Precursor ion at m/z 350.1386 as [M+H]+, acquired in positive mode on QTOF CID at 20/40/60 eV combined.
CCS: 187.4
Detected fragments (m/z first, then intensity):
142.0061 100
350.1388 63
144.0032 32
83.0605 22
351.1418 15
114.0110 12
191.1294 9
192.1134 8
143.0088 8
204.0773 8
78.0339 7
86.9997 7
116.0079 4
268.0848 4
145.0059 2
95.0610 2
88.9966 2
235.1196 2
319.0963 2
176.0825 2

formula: C16H20ClN5O2
smiles: N1(C)C(=O)CCC(NC(=O)c2cc(Cl)cn2C)C1c1cncn1C
